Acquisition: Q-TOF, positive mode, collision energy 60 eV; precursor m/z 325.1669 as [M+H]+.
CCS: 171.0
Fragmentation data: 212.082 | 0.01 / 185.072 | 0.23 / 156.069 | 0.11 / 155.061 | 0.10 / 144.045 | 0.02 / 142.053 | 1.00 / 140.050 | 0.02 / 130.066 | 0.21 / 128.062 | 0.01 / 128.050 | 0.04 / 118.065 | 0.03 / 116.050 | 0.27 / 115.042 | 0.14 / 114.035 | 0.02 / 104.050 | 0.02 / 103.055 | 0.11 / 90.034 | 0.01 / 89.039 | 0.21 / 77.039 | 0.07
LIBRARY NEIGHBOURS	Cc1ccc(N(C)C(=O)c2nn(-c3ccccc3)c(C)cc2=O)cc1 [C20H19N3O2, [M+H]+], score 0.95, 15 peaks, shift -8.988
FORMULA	C18H20N4O2
DIAGNOSTIC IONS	77.039 = phenyl
RDBE	11
SMILES	CCN(CC(C)C#N)C(=O)c1nn(-c2ccccc2)c(C)cc1=O
